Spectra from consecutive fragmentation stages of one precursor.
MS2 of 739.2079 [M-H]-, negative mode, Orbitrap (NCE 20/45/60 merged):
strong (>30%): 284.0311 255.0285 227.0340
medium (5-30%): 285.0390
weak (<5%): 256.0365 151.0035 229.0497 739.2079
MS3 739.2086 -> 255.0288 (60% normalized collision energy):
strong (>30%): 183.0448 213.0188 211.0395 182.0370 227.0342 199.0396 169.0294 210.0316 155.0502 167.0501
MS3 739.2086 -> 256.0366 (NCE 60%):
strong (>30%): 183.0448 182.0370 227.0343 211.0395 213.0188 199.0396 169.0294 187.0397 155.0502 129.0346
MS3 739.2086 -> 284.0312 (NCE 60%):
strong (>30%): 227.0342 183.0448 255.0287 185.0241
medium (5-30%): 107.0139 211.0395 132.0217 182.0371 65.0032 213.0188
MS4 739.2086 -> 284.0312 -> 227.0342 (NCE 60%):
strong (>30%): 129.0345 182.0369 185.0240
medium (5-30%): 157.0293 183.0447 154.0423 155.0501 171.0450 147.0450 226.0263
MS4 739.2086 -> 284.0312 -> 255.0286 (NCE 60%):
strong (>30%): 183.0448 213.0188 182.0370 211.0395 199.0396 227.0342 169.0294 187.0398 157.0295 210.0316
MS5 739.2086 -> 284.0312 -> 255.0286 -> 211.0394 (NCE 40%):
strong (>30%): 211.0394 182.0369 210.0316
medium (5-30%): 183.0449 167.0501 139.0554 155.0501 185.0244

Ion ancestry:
C33H39O19- -(C19H32O14)-> C14H7O5-
C33H39O19- -(C19H31O14)-> C14H8O5-
C33H39O19- -(C18H31O13)-> C15H8O6- -(CHO)-> C14H7O5- -(CO2)-> C13H7O3-
Q: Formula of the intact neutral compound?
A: C33H40O19
Q: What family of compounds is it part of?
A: Phenylpropanoids and polyketides > Flavonoids > Flavonoid glycosides
Q: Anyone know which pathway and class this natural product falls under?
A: Shikimates and Phenylpropanoids; Flavonoids
Q: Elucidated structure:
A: CC1OC(OCC2OC(Oc3c(-c4ccc(O)cc4)oc4cc(O)cc(O)c4c3=O)C(OC3OC(C)C(O)C(O)C3O)C(O)C2O)C(O)C(O)C1O
Q: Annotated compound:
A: Clitorin
Q: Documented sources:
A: Lysimachia nummularia, Lysimachia fortunei, Lysimachia christinae and others
